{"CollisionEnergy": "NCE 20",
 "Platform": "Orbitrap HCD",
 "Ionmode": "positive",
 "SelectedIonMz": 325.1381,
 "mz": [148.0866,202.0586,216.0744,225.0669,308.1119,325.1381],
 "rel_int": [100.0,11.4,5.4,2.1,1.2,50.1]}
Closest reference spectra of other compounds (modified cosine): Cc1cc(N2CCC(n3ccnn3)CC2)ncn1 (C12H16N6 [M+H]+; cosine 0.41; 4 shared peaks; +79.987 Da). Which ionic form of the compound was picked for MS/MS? [M+H]+. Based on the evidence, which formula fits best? C14H15F3N6. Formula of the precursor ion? C14H16F3N6+. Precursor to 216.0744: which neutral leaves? C5H7N3. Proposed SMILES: Cc1ccc(N2CC(N(C)c3nccc(C(F)(F)F)n3)C2)nn1.
